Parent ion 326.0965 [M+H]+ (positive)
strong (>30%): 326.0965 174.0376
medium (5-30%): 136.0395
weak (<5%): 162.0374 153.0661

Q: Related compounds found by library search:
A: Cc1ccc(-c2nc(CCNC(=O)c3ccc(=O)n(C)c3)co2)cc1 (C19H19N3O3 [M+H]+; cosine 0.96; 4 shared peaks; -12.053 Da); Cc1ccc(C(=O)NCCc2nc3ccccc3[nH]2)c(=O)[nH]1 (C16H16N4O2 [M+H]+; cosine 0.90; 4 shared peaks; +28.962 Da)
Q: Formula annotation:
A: C17H15N3O2S
Q: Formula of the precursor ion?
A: C17H16N3O2S+
Q: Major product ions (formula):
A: 174.0376 C10H8NS+; 136.0395 C7H6NO2+
Q: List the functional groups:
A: amide, methoxy, pyridine, thiophene
Q: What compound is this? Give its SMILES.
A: c1ccnc(-c2ccsc2)c1CNC(=O)c1cccnc1OC
Q: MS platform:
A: Orbitrap ID-X
Q: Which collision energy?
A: NCE 20
